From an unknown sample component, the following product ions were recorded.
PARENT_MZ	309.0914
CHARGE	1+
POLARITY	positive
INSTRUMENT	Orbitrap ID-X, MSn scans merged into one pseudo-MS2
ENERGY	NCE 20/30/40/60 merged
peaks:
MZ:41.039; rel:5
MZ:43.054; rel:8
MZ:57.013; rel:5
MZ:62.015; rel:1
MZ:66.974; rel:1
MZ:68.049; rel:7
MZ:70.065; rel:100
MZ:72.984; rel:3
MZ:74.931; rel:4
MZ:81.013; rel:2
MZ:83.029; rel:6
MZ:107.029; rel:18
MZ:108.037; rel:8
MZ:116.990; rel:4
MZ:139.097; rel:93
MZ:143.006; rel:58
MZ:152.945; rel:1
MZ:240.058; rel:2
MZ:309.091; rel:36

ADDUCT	[M+H]+
FORMULA	C14H14ClFN4O
SMILES	O=C(Cc1c(F)cccc1Cl)N1CCC(n2nccn2)C1
